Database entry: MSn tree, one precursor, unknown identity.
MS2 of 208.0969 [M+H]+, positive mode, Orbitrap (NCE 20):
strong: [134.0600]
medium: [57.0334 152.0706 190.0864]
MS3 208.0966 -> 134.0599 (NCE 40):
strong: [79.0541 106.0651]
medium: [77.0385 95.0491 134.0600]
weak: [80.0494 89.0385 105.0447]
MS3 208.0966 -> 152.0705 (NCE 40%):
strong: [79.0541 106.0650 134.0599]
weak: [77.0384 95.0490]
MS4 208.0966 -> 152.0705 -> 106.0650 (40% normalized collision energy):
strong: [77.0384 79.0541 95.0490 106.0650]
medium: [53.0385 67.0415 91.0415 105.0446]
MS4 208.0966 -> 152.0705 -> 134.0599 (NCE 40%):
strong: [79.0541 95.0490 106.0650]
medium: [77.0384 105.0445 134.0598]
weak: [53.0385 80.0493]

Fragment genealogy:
C11H14NO3+ -(C3H6O2)-> C8H8NO+
C11H14NO3+ -(C3H4O)-> C8H10NO2+ -(CH2O2)-> C7H8N+
C11H14NO3+ -(C3H4O)-> C8H10NO2+ -(H2O)-> C8H8NO+
formula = C11H13NO3
smiles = CCC(=O)Nc1ccc(C)cc1C(=O)O
